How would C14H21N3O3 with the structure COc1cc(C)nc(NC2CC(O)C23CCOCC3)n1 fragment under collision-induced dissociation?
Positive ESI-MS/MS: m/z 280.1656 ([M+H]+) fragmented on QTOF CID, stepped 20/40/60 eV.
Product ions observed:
(280.1656 1.00)(C14H22N3O3+) (140.0826 0.41)(C6H10N3O+) (84.0447 0.16)(C4H6NO+) (77.0389 0.10)(C6H5+) (123.0561 0.08)(C6H7N2O+) (91.0546 0.06)(C7H7+) (262.1548 0.06)(C14H20N3O2+) (93.0706 0.06)(C7H9+) (166.0980 0.05)(C8H12N3O+) (79.0545 0.05)(C6H7+) (152.0825 0.04)(C7H10N3O+) (95.0861 0.04)(C7H11+) (108.0561 0.03)(C5H6N3+) (67.0546 0.03)(C5H7+) (97.0649 0.03)(C6H9O+) (81.0698 0.03)(C6H9+) (123.0813 0.02)(C8H11O+) (83.0242 0.02)
CCS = 161.4
